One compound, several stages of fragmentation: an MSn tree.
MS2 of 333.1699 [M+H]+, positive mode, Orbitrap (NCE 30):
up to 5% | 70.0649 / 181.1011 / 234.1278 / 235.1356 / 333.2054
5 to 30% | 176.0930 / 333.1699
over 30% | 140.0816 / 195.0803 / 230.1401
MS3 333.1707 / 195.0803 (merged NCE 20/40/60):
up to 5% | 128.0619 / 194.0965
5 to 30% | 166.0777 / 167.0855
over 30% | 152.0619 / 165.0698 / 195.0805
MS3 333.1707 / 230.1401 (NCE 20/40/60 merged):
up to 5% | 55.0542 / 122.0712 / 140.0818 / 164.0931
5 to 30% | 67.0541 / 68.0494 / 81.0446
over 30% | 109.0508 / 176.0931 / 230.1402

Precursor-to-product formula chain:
C20H21N4O+, minus C6H10N4 gives C14H11O+
FORMULA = C20H20N4O
SMILES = c1(C)ccc(-c2ccc(C(=O)N3CC(Cn4ccnn4)C3)cc2)cc1
